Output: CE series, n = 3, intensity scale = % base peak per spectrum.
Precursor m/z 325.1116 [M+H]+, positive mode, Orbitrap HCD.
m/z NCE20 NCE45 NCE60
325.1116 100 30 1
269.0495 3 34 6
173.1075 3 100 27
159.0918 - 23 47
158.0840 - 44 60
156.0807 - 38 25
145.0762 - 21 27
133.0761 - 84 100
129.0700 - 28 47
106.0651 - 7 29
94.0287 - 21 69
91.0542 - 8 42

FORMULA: C17H16N4OS
SMILES: CC(C)(C)c1ccc(-c2nn3c(-c4ccco4)nnc3s2)cc1
